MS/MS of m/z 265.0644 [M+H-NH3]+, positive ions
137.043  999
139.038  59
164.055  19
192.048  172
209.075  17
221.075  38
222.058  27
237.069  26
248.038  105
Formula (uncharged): C12H15N3O3S
Write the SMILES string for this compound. NC(=O)C(NC(=O)C1CCCc2sccc21)C(N)=O
MS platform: Bruker timsTOF Pro 2
CE: 20 eV
Collision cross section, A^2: 155.8
